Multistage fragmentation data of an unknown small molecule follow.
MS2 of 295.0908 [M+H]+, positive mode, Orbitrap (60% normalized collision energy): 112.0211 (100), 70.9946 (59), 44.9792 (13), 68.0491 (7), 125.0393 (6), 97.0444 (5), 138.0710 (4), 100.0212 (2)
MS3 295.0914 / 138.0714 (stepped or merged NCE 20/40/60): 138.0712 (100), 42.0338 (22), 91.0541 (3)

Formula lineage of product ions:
C14H16FN2O2S+, minus C6H7NO2S gives C8H9FN+
Q: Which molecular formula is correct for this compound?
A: C14H15FN2O2S
Q: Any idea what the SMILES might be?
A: Cc1ncc(CN(C)C(C(=O)O)c2ccccc2F)s1
